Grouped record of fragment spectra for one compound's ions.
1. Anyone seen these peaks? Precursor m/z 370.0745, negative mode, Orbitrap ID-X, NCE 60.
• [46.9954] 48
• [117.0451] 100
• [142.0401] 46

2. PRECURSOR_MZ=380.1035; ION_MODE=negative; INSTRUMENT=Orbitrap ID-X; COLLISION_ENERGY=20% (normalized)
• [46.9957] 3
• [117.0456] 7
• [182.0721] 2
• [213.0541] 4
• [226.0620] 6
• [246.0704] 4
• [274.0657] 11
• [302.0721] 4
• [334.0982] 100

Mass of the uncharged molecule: 335.1051 from 370.0745 as [M+Cl]-; 335.1053 from 380.1035 as [M+HCOO]-.
formula: C14H17N5O3S
fragments: from the [M+HCOO]- precursor, 334.0982 C14H16N5O3S-, 302.0721 C13H12N5O2S-, 46.9957 CH3S-
smiles: COC(=O)C(CCSC)NC(=O)c1ccc(-n2cnnn2)cc1
